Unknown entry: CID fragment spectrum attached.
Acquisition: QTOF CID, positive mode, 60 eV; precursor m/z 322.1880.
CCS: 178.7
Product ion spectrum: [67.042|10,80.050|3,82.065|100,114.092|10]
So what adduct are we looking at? [M+H]+. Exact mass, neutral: 321.1801. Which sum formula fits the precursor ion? C15H24N5O3+. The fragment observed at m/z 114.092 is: C6H12NO+. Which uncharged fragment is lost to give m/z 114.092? C9H12N4O2. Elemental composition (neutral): C15H23N5O3. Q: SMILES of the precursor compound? COC1CC(C(=O)N2CCN(c3cnn(C)c3)C(=O)C2)N(C)C1.
